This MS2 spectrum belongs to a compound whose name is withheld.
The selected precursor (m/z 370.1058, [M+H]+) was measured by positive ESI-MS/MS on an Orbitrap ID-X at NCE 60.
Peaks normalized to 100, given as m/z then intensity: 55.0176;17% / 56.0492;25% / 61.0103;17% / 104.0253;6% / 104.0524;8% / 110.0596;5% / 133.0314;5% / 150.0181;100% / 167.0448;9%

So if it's [M+H]+, the molecule itself is 370.1058 - 1.0073 = 369.0985 Da.
For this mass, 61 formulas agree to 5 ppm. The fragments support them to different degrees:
C14H14F3N7S +0.5 ppm, 85%
C15H19N3O6S -2.5 ppm, 100%
C11H15F4N7OS -2.6 ppm, 100%
C14H22F2NO4PS +2.7 ppm, 100%
C13H13F2N7O4 -3.2 ppm, 87%
Parsimony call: C15H19N3O6S (-2.5 ppm, RDBE 8) beats C11H15F4N7OS, which covers the fragments equally but needs more heteroatom kinds.
Interpretation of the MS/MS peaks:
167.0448 C7H7N2O3+, loss of C8H13NO3S
150.0181 C7H4NO3+, loss of C8H16N2O3S
61.0103 C2H5S+, loss of C13H15N3O6
56.0492 C3H6N+, loss of C12H14N2O6S
55.0176 C3H3O+, loss of C12H17N3O5S
ID: CSCCC(NC(=O)CCNC(=O)c1ccc([N+](=O)[O-])cc1)C(=O)O  FORMULA: C15H19N3O6S
